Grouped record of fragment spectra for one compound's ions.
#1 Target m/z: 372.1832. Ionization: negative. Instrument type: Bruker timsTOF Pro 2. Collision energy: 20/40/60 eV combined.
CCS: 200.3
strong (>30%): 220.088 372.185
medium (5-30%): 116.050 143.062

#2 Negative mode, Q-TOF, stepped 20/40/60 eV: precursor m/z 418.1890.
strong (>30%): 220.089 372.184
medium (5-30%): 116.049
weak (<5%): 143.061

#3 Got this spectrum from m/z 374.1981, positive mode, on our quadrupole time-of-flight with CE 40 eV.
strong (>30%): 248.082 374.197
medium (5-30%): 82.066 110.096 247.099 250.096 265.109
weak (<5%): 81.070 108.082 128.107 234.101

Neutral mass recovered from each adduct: 373.1905 from 372.1832 as [M-H]-; 373.1908 from 418.1890 as [M+HCOO]-; 373.1908 from 374.1981 as [M+H]+.
{"formula": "C22H23N5O", "fragments": "from the [M-H]- precursor, 220.088 C14H10N3-, 143.062 C9H7N2-", "smiles": "C1CC2CCN1CC2NC(=O)c1cn(-c2ccccc2)nc1-c1cccnc1"}
